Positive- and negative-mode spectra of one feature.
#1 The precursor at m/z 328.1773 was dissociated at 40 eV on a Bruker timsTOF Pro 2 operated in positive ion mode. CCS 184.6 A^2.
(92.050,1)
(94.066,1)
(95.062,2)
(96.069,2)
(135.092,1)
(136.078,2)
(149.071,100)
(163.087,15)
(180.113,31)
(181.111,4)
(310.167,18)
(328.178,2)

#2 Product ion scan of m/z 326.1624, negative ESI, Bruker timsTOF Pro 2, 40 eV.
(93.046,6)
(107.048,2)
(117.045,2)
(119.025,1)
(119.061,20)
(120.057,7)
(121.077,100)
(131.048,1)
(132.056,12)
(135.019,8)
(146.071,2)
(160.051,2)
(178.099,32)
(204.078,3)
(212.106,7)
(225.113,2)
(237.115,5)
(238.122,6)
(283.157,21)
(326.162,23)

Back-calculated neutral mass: 327.1700 from 328.1773 as [M+H]+, 327.1697 from 326.1624 as [M-H]-.
Write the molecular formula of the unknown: C17H21N5O2
Annotated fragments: from the [M-H]- precursor, 283.157 C16H19N4O-, 178.099 C9H12N3O-, 132.056 C7H6N3-, 121.077 C7H9N2-, 119.061 C7H7N2-
Which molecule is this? N-[5-(morpholin-4-yl)pyridin-2-yl]-4,5,6,7-tetrahydro-2H-indazole-3-carboxamide
Suggested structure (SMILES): O=C(Nc1ccc(N2CCOCC2)cn1)c1[nH]nc2c1CCCC2
